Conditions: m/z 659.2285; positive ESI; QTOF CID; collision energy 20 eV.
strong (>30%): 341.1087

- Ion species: [2M+Na]+
- Anyone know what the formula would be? C14H17F3N2O3
